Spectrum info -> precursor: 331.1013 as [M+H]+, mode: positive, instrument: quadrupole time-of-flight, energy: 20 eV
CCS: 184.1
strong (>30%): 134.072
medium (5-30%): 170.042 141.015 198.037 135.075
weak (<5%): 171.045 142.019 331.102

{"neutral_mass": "330.0928", "formula": "C16H12F2N4O2", "smiles": "O=C(CNC(=O)c1ccc(F)cc1F)Nc1ccc2c[nH]nc2c1"}
